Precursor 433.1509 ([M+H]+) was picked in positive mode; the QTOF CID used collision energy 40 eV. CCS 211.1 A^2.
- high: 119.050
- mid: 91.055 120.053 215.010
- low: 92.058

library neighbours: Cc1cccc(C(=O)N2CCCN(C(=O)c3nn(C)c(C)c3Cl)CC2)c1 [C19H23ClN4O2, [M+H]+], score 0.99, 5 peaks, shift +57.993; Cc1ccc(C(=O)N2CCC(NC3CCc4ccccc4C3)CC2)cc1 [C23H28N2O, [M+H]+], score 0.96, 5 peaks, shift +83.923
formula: C21H22F2N4O2S
fragments: 215.010 C8H5F2N2OS+, 91.055 C7H7+
smiles: Cc1ccc(C(=O)N2CCC(NC(=O)c3cc4c(C(F)F)nn(C)c4s3)CC2)cc1
name: 3-(difluoromethyl)-1-methyl-N-[1-(4-methylbenzoyl)piperidin-4-yl]-1H-thieno[2,3-c]pyrazole-5-carboxamide
